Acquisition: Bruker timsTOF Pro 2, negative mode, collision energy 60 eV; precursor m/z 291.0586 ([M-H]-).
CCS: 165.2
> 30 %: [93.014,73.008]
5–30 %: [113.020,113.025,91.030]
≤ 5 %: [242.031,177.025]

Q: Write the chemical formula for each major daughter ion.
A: 113.020 C6H3F2-; 93.014 C6H2F-; 91.030 C5H3N2-; 73.008 C6H-
Q: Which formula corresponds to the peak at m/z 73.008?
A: C6H-
Q: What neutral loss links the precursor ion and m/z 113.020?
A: C8H6N2O3
Q: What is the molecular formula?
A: C14H10F2N2O3
Q: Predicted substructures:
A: ester, amide, methoxy, benzene ring, pyridine, aryl fluoride
Q: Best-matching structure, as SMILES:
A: COC(=O)c1ccnc(NC(=O)c2ccc(F)c(F)c2)c1
